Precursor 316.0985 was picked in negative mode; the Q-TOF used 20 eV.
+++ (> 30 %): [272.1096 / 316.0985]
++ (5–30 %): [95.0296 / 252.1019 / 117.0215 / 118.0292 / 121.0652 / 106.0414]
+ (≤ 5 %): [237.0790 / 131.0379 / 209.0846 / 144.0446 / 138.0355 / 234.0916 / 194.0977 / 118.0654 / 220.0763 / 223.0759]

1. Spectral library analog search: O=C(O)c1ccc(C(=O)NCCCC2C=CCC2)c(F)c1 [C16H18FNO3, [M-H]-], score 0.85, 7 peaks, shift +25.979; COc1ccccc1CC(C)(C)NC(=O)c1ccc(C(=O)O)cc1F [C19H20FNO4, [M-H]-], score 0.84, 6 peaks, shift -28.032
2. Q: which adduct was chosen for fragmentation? [M-H]-
3. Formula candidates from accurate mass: C17H16FNO4 (-1.8 ppm), C9H18ClF2N5O3 (-2.7 ppm), C8H15F4N7S (+3.8 ppm), C12H26Cl2NO2P (-6.4 ppm); 54 CHNOPSFCl formulas within 10 ppm
4. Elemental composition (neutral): C17H16FNO4
5. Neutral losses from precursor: CO2 (carbon dioxide) to 272.1096
6. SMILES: COc1ccccc1CCNC(=O)c1ccc(C(=O)O)cc1F
7. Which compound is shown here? 3-fluoro-4-{[2-(2-methoxyphenyl)ethyl]carbamoyl}benzoic acid
